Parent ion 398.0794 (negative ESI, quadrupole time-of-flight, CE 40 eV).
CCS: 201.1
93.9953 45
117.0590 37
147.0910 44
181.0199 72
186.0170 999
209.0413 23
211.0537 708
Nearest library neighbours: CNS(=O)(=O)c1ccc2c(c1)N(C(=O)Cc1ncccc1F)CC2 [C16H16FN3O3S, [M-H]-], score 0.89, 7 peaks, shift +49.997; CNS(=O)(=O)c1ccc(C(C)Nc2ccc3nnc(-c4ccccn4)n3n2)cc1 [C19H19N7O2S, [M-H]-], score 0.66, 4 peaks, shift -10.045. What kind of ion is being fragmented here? [M-H]-. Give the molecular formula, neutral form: C17H16F3N3O3S. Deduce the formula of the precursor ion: C17H15F3N3O3S-. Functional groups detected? amide; sulfonamide; benzene ring; pyridine; trifluoromethyl. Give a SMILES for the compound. CNS(=O)(=O)c1ccc2c(c1)N(C(=O)Cc1cccc(C(F)(F)F)n1)CC2.
